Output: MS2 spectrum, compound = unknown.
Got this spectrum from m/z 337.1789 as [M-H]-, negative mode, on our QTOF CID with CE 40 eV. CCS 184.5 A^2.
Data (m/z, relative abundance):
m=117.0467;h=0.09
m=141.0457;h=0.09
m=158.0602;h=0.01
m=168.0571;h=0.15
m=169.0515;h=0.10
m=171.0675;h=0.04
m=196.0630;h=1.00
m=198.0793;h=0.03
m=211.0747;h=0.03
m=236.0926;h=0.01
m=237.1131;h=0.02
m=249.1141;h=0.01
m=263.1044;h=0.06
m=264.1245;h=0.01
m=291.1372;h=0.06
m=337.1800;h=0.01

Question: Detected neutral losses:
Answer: C2H6O (ethanol) to 291.1372
Question: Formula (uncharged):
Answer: C18H22N6O
Question: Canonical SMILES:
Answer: CCOC1(CNc2ccc3nnc(-c4ccncc4)n3n2)CCCC1
